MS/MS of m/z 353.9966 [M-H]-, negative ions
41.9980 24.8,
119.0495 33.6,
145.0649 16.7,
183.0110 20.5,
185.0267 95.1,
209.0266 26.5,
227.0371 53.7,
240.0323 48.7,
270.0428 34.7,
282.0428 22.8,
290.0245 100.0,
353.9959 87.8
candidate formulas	C9H8F6NO5P (-1.6 ppm), C18H7ClFNO4 (-2.5 ppm), C12H15Cl2NO5S (-2.6 ppm), C10H9Cl2F2N5O3 (-3.3 ppm), C15H7ClN5O2P (+3.6 ppm); 62 CHNOPSFCl formulas within 5 ppm
formula	C12H15Cl2NO5S
precursor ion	C12H14Cl2NO5S-
fragments	290.0245 C11H13ClNO4S-; 227.0371 C10H11O4S-; 185.0267 C8H9O3S-
diagnostic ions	41.9980 = cyanate
rdbe	5
class	Benzene and substituted derivatives / Benzenesulfonyl compounds
smiles	CS(=O)(=O)c1ccc(C(O)C(CO)NC(=O)C(Cl)Cl)cc1
name	thiamphenicol
instrument	Orbitrap ID-X
collision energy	NCE 20%
